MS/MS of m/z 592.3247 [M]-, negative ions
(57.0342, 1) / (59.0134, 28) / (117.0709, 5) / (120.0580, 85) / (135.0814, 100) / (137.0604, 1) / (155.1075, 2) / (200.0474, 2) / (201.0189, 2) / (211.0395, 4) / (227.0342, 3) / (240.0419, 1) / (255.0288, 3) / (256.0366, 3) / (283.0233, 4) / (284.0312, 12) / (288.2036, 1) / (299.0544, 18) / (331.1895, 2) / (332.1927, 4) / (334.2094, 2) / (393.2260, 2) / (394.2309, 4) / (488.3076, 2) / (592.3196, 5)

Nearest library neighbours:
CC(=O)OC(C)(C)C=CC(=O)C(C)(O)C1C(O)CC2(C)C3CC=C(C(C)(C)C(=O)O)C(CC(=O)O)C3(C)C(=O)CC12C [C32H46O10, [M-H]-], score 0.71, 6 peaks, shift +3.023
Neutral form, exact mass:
592.3247
Possible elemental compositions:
C27H49ClN4O8 (+0.4 ppm), C32H48O10 (-1.0 ppm), C21H51Cl2N10O3P (-3.2 ppm), C25H48ClF3N4O6 (+4.6 ppm), C24H48F3N4O7P (+4.9 ppm); 178 CHNOPSFCl formulas within 5 ppm
Determine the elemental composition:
C32H48O10
Which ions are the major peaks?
135.0814 C9H11O-, 120.0580 C8H8O-, 59.0134 C2H3O2-
Name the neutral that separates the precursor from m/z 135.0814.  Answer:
C23H37O9
NP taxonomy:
Terpenoids; Triterpenoids
Structure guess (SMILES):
CC(C)(C(=O)O)C1=CCC2C(C)(C(=O)CC3(C)C(C(C)(O)C(=O)CCC(C)(C)OC(C)=O)C(O)CC23C)C1CC(=O)O
MS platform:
Orbitrap ID-X, MSn scans merged into one pseudo-MS2
CE:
stepped or merged NCE 20/30/40/60
